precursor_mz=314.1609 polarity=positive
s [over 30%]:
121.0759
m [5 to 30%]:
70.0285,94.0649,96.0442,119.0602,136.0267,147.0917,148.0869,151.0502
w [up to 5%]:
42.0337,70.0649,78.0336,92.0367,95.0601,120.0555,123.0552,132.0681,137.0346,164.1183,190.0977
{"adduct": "[M+H]+", "formula": "C16H19N5O2", "fragments": "151.0502 C7H7N2O2+, 147.0917 C9H11N2+, 136.0267 C6H4N2O2+, 121.0759 C7H9N2+, 96.0442 C5H6NO+", "groups": "methoxy, urea, pyridine, piperazine", "smiles": "COc1ncccc1NC(=O)N1CCN(c2ccccn2)CC1", "instrument": "Orbitrap ID-X", "collision_energy": "NCE 60"}
